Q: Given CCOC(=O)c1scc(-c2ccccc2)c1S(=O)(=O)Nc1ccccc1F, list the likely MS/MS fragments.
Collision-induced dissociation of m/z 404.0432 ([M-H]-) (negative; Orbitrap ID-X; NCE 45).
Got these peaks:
332.0211, 0.19; 283.0465, 0.20; 251.0743, 0.25; 220.9727, 0.14 C10H5O2S2-; 196.0344, 0.39; 175.0215, 0.27 C10H7OS-; 174.0136, 1.00 C10H6OS-; 160.0218, 0.46; 157.0109, 0.32 C10H5S-; 141.0339, 0.27; 133.0110, 0.18
